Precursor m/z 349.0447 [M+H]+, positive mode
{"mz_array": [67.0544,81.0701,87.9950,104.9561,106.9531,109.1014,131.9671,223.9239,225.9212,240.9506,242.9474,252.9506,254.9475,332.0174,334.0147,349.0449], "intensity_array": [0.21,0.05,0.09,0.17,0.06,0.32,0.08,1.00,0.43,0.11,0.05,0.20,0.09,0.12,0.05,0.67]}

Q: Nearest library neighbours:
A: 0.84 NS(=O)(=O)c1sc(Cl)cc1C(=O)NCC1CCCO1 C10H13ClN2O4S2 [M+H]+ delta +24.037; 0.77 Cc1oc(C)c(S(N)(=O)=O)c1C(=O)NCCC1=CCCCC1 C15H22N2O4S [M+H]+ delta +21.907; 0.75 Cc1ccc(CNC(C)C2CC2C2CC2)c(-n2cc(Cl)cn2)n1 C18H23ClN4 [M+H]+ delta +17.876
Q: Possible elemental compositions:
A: C13H17ClN2O3S2 (+1.5 ppm), C15H5FN8S (+9.3 ppm), C16H10ClF5O (+9.7 ppm), C11H10F2N4O5S (+9.8 ppm); 141 CHNOPSFCl formulas within 10 ppm
Q: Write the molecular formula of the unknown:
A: C13H17ClN2O3S2
Q: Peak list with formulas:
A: 332.0174 C13H15ClNO3S2+; 252.9506 C6H6ClN2O3S2+; 223.9239 C5H3ClNO3S2+; 109.1014 C8H13+; 67.0544 C5H7+
Q: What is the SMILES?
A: NS(=O)(=O)c1sc(Cl)cc1C(=O)NCCC1=CCCCC1
Q: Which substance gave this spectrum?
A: 5-chloro-N-[2-(cyclohex-1-en-1-yl)ethyl]-2-sulfamoylthiophene-3-carboxamide
Q: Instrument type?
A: Bruker timsTOF Pro 2
Q: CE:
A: stepped 20/40/60 eV
Q: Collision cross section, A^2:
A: 174.9
